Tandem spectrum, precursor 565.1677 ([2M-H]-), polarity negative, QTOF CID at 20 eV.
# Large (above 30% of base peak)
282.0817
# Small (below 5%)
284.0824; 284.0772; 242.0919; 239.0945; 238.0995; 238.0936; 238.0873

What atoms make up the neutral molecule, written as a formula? C13H17NO4S.
